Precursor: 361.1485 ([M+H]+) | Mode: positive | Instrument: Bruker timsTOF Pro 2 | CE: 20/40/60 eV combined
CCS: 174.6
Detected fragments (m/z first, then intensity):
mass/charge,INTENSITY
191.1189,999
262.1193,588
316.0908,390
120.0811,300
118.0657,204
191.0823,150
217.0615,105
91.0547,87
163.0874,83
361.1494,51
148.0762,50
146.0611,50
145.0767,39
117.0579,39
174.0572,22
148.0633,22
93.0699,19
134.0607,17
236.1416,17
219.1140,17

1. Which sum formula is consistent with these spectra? C15H19F3N4O3
2. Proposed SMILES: CCNC(=O)c1ccc(C)c(NCC(=O)NC(=O)NCC(F)(F)F)c1
